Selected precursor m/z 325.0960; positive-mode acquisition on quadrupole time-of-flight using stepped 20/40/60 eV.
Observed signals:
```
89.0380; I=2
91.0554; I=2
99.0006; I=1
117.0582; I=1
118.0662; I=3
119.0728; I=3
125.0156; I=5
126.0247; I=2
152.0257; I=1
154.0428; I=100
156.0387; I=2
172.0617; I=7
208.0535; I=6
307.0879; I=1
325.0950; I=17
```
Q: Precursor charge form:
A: [M+H]+
Q: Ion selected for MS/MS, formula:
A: C15H18ClN2O4+
Q: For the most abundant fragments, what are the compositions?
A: 208.0535 C11H11ClNO+, 172.0617 C7H10NO4+, 154.0428 C8H9ClN+
Q: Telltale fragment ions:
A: 125.0156 = chlorobenzyl
Q: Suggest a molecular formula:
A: C15H17ClN2O4
Q: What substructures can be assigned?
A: carboxylic acid, amide, lactam, benzene ring, aryl chloride
Q: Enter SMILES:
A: C(=O)(O)CCNC(=O)C1CC(=O)N(c2cc(Cl)ccc2C)C1
Q: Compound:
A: 3-{[1-(5-chloro-2-methylphenyl)-5-oxopyrrolidin-3-yl]formamido}propanoic acid
